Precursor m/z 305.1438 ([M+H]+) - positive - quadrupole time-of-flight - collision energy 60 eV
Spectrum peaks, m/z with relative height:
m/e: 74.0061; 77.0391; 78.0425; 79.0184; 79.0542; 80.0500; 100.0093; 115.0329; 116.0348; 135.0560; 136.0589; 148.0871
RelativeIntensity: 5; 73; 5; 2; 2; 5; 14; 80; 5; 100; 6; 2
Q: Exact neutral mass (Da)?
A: 304.1358
Q: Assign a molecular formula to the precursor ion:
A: C15H21N4OS+
Q: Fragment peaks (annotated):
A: 135.0560 C7H7N2O+, 115.0329 C4H7N2S+, 100.0093 C3H4N2S+
Q: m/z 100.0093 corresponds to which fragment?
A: C3H4N2S+
Q: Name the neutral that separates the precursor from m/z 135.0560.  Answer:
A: C8H14N2S
Q: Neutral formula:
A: C15H20N4OS
Q: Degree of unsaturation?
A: 8
Q: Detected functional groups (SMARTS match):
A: amide, pyrazole, thiazole
Q: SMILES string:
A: CN(C(=O)c1cc(C2CC2)n(C(C)(C)C)n1)c1nccs1
